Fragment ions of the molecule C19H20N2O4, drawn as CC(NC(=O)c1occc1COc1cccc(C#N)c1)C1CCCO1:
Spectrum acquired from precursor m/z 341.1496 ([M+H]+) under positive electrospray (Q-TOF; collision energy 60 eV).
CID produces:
{"peaks": [[77.0393, 3.9, "C6H5+"], [79.0547, 8.4, "C6H7+"], [96.0463, 26.0, "C5H6NO+"], [99.0814, 9.4, "C6H11O+"], [106.0299, 4.2, "C6H4NO+"], [108.0214, 4.5, "C6H4O2+"], [109.0291, 100.0, "C6H5O2+"], [112.0402, 12.7, "C5H6NO2+"], [112.0769, 7.6, "C6H10NO+"], [115.0554, 16.2], [116.0507, 6.1, "C8H6N+"], [124.0401, 59.5, "C6H6NO2+"], [127.0547, 4.9, "C10H7+"], [140.0497, 4.8], [142.0660, 5.4], [170.0603, 12.2, "C11H8NO+"]]}
Collision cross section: 176.1
